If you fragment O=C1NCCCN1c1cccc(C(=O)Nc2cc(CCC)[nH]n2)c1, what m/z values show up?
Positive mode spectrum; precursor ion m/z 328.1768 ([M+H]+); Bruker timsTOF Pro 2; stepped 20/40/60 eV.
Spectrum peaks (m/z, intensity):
faint (below 5%)	77.0387 [C6H5+], 92.0495 [C6H6N+], 104.0498 [C7H6N+], 117.0574 [C8H7N+], 118.0655 [C8H8N+], 119.0367, 120.0448 [C7H6NO+], 134.0479, 202.0979 [C11H12N3O+], 281.1280
moderate (5-30%)	253.1087 [C14H13N4O+]
intense (above 30% of base peak)	147.0559 [C8H7N2O+], 175.0873 [C10H11N2O+], 203.0822 [C11H11N2O2+], 310.1666 [C17H20N5O+], 328.1771 [C17H22N5O2+]
Collision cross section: 180.3
